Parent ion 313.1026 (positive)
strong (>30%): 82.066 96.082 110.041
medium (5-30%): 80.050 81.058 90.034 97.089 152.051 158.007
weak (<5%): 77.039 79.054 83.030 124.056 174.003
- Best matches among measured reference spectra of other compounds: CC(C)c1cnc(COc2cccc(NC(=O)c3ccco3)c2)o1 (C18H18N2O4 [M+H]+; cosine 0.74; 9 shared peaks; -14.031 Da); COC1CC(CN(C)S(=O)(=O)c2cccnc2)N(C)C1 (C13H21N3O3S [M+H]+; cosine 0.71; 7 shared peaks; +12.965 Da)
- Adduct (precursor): [M+H]+
- So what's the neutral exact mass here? 312.0944
- Elemental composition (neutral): C14H17FN2O3S
- Which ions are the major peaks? 110.041 C6H5FN+; 96.082 C6H10N+; 82.066 C5H8N+
- Diagnostic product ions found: 77.039 = phenyl
- Propose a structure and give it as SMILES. CC(=O)Nc1cc(S(=O)(=O)N2CCCC3CC32)ccc1F
- Which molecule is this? N-(5-{2-azabicyclo[4.1.0]heptane-2-sulfonyl}-2-fluorophenyl)acetamide
- Which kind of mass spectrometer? Bruker timsTOF Pro 2
- Collision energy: 40 eV
- Collision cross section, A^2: 164.2
